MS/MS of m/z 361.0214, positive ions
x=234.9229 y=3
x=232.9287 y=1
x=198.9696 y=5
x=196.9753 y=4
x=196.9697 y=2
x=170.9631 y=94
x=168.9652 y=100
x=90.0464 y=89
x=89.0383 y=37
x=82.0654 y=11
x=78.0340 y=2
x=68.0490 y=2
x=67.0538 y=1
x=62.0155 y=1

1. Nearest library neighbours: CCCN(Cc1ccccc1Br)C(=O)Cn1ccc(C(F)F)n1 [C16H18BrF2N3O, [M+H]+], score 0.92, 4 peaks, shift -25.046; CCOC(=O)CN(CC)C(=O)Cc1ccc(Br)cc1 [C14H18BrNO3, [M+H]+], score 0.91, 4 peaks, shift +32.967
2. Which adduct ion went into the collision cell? [M+H]+
3. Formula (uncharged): C13H17BrN2O3S
4. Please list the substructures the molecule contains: amide, sulfonamide, benzene ring, piperidine, aryl bromide
5. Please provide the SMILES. C1CC(C(N)=O)CCN1S(=O)(=O)c1ccc(Br)c(C)c1
6. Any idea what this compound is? 1-(4-bromo-3-methylbenzenesulfonyl)piperidine-4-carboxamide
7. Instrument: Bruker timsTOF Pro 2
8. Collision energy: 60 eV
9. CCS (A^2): 169.4
